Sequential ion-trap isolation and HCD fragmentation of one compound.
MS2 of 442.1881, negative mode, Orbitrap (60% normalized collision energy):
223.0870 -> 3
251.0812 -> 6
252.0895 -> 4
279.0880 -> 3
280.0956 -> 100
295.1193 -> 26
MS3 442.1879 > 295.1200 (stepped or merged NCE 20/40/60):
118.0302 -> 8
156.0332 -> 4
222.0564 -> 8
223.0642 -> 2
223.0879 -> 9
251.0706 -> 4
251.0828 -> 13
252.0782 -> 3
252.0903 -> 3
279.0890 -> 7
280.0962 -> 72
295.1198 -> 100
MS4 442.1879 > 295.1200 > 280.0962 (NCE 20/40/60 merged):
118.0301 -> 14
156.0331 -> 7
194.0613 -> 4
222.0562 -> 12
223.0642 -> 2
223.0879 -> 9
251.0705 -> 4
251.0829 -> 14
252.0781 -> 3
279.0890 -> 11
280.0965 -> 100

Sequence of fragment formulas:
C25H24N5O3- -(C9H9NO)-> C16H15N4O2- -(CH3)-> C15H12N4O2-
Adduct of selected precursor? [M-H]-
Formula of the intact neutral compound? C25H25N5O3
Enter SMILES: COc1ccc(-c2cc3nc4c(c(=O)n3[nH]2)CCN(C(=O)Nc2ccc(C)cc2C)C4)cc1
